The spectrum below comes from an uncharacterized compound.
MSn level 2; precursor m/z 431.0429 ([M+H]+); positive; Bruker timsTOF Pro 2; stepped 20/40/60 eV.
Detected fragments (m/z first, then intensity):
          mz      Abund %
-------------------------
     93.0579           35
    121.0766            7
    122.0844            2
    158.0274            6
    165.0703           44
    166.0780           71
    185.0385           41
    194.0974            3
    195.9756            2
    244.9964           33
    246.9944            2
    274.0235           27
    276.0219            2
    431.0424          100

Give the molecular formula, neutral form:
C20H19BrN2O2S
Structural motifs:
sulfonamide, benzene ring, pyridine, aryl bromide
Which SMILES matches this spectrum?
Cc1ccc(S(=O)(=O)N(C)C(c2ccccc2)c2ccccc2Br)cn1
